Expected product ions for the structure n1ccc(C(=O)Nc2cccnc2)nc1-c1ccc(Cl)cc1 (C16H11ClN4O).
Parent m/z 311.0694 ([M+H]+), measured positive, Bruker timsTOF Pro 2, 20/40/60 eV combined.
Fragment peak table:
<mz>121.041 128.050 129.046 138.012 147.056 155.062 191.038 311.070</mz>
<rel>62 4 6 6 4 9 69 100</rel>
